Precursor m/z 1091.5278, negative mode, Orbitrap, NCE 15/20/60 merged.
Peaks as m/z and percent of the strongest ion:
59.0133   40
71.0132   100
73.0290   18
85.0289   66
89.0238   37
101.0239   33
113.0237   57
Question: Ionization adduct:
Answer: [M+HCOO]-
Question: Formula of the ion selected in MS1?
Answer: C52H83O24-
Question: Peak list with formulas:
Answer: 113.0237 C5H5O3-, 85.0289 C4H5O2-, 71.0132 C3H3O2-
Question: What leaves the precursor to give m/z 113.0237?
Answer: C47H78O21
Question: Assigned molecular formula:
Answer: C51H82O22
Question: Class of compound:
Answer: Steroids and steroid derivatives
Question: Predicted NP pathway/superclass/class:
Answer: Terpenoids > Steroids
Question: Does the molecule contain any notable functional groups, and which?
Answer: alcohol; glycoside; steroid-type tetracycle
Question: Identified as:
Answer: Zingiberen newsaponin
Question: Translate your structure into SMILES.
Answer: CC1CCC2(OC1)OC1CC3C4CC=C5CC(OC6OC(CO)C(OC7OC(CO)C(O)C(OC8OC(CO)C(O)C(O)C8O)C7O)C(O)C6OC6OC(C)C(O)C(O)C6O)CCC5(C)C4CCC3(C)C1C2C
